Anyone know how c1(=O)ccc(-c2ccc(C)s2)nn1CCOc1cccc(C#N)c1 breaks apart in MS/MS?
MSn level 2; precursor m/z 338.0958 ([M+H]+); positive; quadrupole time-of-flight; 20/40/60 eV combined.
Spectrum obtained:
abundant (above 30% of base peak): 219.059 [C11H11N2OS+], 338.096 [C18H16N3O2S+]
less abundant (5-30%): 148.023, 150.038, 157.076, 193.044 [C9H9N2OS+]
low abundance (below 5%): 80.014 [C4H2NO+], 123.027, 124.023, 135.027, 138.034, 149.030, 174.038, 175.034 [C9H7N2S+], 178.032, 185.072 [C11H9N2O+], 186.079 [C11H10N2O+], 189.012 [C9H5N2OS+], 191.064 [C10H11N2S+], 202.032 [C11H8NOS+]
